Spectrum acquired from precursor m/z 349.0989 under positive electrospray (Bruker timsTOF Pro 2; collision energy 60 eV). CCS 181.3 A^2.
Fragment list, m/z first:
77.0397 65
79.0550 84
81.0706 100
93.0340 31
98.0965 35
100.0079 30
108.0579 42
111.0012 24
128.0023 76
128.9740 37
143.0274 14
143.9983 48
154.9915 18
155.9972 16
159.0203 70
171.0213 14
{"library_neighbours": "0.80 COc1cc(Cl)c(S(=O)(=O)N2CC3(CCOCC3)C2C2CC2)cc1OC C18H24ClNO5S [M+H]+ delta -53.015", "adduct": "[M+H]+", "candidate_formulas": "C14H21ClN2O4S (+1.6 ppm), C28H12 (-6.5 ppm), C10H14ClF5N6 (+7.9 ppm), C11H25ClN2O4S2 (-8.1 ppm), C12H20ClF3N2O2S (+8.7 ppm); 113 CHNOPSFCl formulas within 10 ppm", "formula": "C14H21ClN2O4S", "smiles": "c1(OC)cc(S(=O)(=O)NC2CCCCC2N)c(Cl)cc1OC"}
